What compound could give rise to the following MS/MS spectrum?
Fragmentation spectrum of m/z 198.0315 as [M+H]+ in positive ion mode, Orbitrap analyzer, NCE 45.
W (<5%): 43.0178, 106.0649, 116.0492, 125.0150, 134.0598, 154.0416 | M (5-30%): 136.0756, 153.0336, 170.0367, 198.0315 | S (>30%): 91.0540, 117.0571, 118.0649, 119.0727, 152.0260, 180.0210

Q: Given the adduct [M+H]+, what is the neutral mass? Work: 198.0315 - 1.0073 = 197.0242 Da.
5 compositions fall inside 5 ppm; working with C9H8ClNO2 (-0.7 ppm; RDBE 6).
How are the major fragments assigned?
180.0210 C9H7ClNO+, loss of water (H2O)
152.0260 C8H7ClN+, loss of formic acid (or H2O + CO) (CH2O2)
119.0727 C8H9N+, loss of CClO2
118.0649 C8H8N+, loss of CHClO2
91.0540 C7H7+, loss of C2H2ClNO2; benzyl/tropylium
We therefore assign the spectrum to O=C(O)c1cc2c(cc1Cl)NCC2, a compound of formula C9H8ClNO2.
